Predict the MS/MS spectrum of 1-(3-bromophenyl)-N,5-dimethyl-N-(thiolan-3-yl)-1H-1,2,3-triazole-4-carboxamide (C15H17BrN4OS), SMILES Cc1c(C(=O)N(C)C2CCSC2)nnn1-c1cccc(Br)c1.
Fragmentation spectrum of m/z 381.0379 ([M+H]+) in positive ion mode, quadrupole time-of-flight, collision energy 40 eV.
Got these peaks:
85.0107 6 C4H5S+
87.0266 100 C4H7S+
130.0648 6
131.0730 13
144.0816 9
157.0521 10
159.0683 8
195.9764 15
209.9748 5
235.9716 6
CCS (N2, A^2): 184.6
